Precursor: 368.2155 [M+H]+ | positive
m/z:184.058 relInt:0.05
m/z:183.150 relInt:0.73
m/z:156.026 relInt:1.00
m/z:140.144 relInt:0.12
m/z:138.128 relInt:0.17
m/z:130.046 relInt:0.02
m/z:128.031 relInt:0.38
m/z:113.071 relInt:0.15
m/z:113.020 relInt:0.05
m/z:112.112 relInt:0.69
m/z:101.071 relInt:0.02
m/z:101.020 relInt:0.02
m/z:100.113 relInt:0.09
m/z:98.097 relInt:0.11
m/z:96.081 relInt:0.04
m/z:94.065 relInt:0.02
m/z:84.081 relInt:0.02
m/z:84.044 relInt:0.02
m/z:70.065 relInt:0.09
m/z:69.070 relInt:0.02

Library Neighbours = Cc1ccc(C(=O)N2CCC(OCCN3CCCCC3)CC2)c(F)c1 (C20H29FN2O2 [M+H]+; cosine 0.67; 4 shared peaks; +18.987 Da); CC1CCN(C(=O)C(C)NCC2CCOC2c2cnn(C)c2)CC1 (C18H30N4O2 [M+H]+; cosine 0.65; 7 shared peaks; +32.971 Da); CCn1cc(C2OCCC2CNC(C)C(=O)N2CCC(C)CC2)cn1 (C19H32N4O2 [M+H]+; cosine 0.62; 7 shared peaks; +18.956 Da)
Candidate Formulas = C19H27F2N3O2 (+3.0 ppm), C11H29N9O3S (-8.7 ppm), C25H25N3 (+9.2 ppm); 36 CHNOPSFCl formulas within 10 ppm
Formula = C19H27F2N3O2
Fragments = 183.150 C10H19N2O+; 156.026 C7H4F2NO+; 112.112 C7H14N+
Smiles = Fc1ccc(N(CC)C(=O)C(=O)NCCCN2CCC(C)CC2)cc1F
Name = N'-(3,4-difluorophenyl)-N'-ethyl-N-[3-(4-methylpiperidin-1-yl)propyl]ethanediamide
Instrument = Bruker timsTOF Pro 2
Collision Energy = 60 eV
Ccs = 180.9
